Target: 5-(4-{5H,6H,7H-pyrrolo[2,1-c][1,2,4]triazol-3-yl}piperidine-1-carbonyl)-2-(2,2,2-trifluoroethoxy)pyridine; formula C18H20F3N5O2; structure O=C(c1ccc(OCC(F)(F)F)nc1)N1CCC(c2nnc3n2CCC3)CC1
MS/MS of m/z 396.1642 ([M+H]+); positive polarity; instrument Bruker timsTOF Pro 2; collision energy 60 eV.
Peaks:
+++, > 30 %	93.021, 176.032, 204.027
++, 5–30 %	95.013, 101.020, 136.037
+, ≤ 5 %	107.036, 110.071, 121.026, 128.031, 148.037, 149.021
CCS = 194.3
